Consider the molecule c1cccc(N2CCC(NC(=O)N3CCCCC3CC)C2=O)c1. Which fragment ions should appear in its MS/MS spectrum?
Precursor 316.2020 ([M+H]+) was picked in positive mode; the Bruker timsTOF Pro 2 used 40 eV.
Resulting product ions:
strong (>30%): 140.108
medium (5-30%): 84.081 95.086 97.102 112.113 114.128 132.081 160.076 175.087 203.082
weak (<5%): 98.061 98.099 104.050 106.065 132.045
Collision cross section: 179.4
